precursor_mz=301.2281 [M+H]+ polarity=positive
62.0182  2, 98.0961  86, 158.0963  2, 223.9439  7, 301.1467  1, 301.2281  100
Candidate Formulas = C16H29FN2O2 (-1.6 ppm), C19H28N2O (+2.2 ppm), C17H33O2P (-3.3 ppm), C9H26F2N8O (+3.5 ppm), C18H33ClO (-3.9 ppm)
Formula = C19H28N2O
Fragments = 98.0961 C6H12N+
Smiles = O=C(CCN1CCCCC1)Nc1ccc(C2CCCC2)cc1
Instrument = Orbitrap ID-X
Collision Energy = NCE 20
